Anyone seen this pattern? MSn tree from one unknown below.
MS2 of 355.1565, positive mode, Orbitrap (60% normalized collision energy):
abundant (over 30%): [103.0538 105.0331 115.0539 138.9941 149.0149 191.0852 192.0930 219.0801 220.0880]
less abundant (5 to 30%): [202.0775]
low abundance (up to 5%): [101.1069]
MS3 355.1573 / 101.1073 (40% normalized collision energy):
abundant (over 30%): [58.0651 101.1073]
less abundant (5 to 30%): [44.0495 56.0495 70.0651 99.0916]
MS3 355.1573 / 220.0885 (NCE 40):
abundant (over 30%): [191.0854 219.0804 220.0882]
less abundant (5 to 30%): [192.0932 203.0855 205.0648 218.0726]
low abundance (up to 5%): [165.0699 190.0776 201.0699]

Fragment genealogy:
C21H24ClN2O+, minus C16H11ClO gives C5H13N2+
C21H24ClN2O+, minus C8H9NO gives C13H15ClN+
Question: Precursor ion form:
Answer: [M+H]+
Question: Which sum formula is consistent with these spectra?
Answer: C21H23ClN2O
Question: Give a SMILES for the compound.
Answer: CN1CCN(C2=C(c3ccccc3)CCOc3cc(Cl)ccc32)CC1
Question: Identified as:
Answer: 1-(8-chloro-4-phenyl-2,3-dihydro-1-benzoxepin-5-yl)-4-methylpiperazine
